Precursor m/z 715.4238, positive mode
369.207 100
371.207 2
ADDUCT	[2M+Na]+
FORMULA	C19H27FN4O
GROUPS	urea, pyridine, piperazine, aryl fluoride
SMILES	O=C(NC1CCCC(C2CC2)C1)N1CCN(c2ccc(F)cn2)CC1
INSTRUMENT	Bruker timsTOF Pro 2
COLLISION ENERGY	60 eV
CCS	267.0
